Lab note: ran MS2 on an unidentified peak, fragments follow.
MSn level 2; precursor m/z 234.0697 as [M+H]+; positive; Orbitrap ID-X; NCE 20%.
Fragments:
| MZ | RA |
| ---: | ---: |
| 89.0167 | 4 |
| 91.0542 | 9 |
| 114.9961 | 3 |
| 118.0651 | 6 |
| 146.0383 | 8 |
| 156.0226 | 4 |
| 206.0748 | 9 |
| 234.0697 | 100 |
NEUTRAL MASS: 233.0623
PRECURSOR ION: C11H12N3OS+
FRAGMENTS: 206.0748 C10H12N3S+; 156.0226 C5H6N3OS+; 91.0542 C7H7+
DIAGNOSTIC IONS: 91.0542 = benzyl/tropylium
FORMULA: C11H11N3OS
SMILES: CSc1nc(=O)c(Cc2ccccc2)n[nH]1
NAME: 6-Benzyl-3-(methylsulfanyl)-1,2,4-triazin-5(2H)-one
